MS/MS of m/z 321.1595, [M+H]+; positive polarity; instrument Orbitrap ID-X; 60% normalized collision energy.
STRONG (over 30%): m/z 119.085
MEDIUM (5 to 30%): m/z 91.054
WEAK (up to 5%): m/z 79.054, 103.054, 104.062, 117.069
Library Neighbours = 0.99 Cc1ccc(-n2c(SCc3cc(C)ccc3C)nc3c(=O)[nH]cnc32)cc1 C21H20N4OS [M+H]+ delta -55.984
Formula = C20H20N2O2
Precursor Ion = C20H21N2O2+
Fragments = 119.085 C9H11+; 117.069 C9H9+; 91.054 C7H7+
Smiles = COc1cccc(-c2ccc(=O)n(Cc3cc(C)ccc3C)n2)c1
